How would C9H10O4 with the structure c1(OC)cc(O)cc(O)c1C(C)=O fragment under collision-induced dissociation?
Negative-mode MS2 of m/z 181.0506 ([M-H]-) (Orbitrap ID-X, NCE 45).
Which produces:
m/z 166.026, I 1000, assignment C8H6O4-
m/z 138.031, I 504, assignment C7H6O3-
m/z 95.013, I 102, assignment C5H3O2-
m/z 124.016, I 91, assignment C6H4O3-
m/z 181.050, I 58, assignment C9H9O4-
m/z 44.998, I 55
m/z 139.039, I 51, assignment C7H7O3-
m/z 123.008, I 44, assignment C6H3O3-
